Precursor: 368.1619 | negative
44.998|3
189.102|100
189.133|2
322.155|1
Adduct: [M+HCOO]-
Formula: C19H21N3O2
Groups: amide, urea, benzene ring
Smiles: CCNC(=O)C1Cc2ccccc2N1C(=O)NCc1ccccc1
Instrument: Orbitrap ID-X
Collision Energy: NCE 20%
